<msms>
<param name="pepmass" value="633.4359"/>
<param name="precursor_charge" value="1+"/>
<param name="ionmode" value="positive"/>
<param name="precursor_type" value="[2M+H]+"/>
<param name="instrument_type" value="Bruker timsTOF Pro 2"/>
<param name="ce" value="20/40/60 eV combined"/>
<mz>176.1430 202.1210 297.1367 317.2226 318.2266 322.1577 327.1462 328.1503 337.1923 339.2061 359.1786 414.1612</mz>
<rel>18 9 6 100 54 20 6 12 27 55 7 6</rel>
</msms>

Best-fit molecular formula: C19H28N2O2
Major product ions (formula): 317.2226 C19H29N2O2+; 202.1210 C13H16NO+; 176.1430 C12H18N+
Report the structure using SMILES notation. Cc1ccccc1CC1CCCN1C(=O)NC1CCC(O)CC1
